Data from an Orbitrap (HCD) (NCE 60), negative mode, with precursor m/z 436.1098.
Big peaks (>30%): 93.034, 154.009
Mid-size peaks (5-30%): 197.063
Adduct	[M+Cl]-
Candidate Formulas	C20H23N3O4S (-1.3 ppm), C11H22F3N9S2 (+3.1 ppm), C17H25Cl2N5O2 (+4.7 ppm); 71 CHNOPSFCl formulas within 5 ppm
Formula	C20H23N3O4S
Smiles	CC(C)S(=O)(=O)c1ccc(CC(=O)NCc2ccc(-c3ccnn3C)o2)cc1
